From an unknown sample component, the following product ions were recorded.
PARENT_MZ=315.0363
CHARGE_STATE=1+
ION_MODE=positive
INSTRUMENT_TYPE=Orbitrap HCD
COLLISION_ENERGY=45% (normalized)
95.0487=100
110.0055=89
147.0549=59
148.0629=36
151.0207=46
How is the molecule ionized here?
[M+H]+
Monoisotopic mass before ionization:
314.0296
Best-matching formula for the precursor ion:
C14H11N4OS2+
Which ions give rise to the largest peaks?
95.0487 C6H7O+
Ion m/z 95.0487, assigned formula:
C6H7O+
What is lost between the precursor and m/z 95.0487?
C8H4N4S2
Neutral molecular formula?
C14H10N4OS2
From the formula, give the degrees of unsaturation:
12
Anyone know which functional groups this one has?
methoxy; benzene ring; thiophene
Tentative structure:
COc1cccc(-c2nn3c(-c4cccs4)nnc3s2)c1
